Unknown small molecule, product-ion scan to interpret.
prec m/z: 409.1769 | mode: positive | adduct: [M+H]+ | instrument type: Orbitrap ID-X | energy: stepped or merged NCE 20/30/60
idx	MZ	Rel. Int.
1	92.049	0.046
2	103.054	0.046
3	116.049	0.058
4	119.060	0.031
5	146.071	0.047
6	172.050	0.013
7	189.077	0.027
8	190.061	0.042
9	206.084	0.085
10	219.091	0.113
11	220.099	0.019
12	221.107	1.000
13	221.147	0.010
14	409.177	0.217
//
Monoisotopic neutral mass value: 408.1699. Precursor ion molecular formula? C24H21N6O+. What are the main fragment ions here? 221.107 C15H13N2+, 219.091 C15H11N2+, 146.071 C8H8N3+, 116.049 C8H6N+, 103.054 C8H7+. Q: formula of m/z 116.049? C8H6N+. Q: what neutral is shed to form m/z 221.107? C9H8N4O. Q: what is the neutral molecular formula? C24H20N6O. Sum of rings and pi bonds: 18. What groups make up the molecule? amide; benzene ring; pyridine; imidazole; pyrazole. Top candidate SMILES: O=C(NC(Cc1ccccc1)c1nc2ccccc2[nH]1)c1cc(-c2ccccn2)n[nH]1.
